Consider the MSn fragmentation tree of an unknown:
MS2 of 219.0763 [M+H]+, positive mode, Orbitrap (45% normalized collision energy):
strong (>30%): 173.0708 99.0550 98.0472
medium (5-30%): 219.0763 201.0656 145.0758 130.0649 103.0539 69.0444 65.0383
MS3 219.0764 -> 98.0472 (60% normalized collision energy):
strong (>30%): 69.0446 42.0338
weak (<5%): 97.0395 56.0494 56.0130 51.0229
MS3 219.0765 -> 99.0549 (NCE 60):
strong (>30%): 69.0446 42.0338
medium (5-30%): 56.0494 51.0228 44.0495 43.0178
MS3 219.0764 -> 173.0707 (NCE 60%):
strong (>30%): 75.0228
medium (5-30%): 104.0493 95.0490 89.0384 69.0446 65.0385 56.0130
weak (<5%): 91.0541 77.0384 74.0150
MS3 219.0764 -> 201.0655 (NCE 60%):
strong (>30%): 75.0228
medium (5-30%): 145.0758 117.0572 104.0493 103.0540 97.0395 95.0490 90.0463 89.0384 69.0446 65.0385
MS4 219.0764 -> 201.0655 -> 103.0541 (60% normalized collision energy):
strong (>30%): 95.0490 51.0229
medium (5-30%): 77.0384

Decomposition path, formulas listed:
C11H11N2O3+ -(C7H5O2)-> C4H6N2O+
C11H11N2O3+ -(C7H4O2)-> C4H7N2O+
C11H11N2O3+ -(CH2O2)-> C10H9N2O+
C11H11N2O3+ -(H2O)-> C11H9N2O2+
{"formula": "C11H10N2O3", "name": "3-[(1-methyl-1h-imidazol-2-yl)oxy]benzoic acid", "smiles": "Cn1ccnc1Oc1cccc(C(=O)O)c1"}
